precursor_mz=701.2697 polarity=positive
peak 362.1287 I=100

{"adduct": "[2M+Na]+", "neutral_mass": "339.1394", "formula": "C16H19F2N3O3", "instrument": "Bruker timsTOF Pro 2", "collision_energy": "40 eV", "ccs": "248.2"}
